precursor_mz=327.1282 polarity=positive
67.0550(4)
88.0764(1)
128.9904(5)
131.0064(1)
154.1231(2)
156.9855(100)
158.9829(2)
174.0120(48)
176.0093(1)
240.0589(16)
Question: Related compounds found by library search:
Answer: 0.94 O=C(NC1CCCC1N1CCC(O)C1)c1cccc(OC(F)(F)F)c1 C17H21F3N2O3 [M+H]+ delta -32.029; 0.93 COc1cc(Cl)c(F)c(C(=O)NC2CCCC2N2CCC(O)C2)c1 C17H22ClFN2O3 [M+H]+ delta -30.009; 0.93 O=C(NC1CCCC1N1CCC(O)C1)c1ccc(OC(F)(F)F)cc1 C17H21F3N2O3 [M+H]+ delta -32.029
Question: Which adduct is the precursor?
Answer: [M+H]+
Question: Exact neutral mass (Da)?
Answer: 326.1197
Question: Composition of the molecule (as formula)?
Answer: C16H20ClFN2O2
Question: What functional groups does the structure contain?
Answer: amide, alcohol, tertiary amine, benzene ring, pyrrolidine, aryl fluoride, aryl chloride
Question: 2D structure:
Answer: O=C(NC1CCCC1N1CCC(O)C1)c1ccc(F)c(Cl)c1
Question: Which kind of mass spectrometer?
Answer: Bruker timsTOF Pro 2
Question: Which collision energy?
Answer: 40 eV
